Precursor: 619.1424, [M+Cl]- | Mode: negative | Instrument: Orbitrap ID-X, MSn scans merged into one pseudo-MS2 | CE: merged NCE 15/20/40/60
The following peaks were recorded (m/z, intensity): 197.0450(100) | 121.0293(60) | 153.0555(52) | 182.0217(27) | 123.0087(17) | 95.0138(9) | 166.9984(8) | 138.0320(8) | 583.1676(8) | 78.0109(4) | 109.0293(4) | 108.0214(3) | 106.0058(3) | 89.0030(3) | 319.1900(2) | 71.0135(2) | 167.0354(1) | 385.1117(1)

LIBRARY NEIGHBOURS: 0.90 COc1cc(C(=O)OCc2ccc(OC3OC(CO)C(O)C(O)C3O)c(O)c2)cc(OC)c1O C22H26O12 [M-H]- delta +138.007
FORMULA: C26H32O15
FRAGMENTS: 197.0450 C9H9O5-, 153.0555 C8H9O3-, 121.0293 C7H5O2-
CLASS: Tannins / Hydrolyzable tannins
SMILES: COc1cc(C(=O)OCC2(O)COC(OC3C(Oc4ccc(O)cc4)OC(CO)C(O)C3O)C2O)cc(OC)c1O
NAME: Seguinoside F
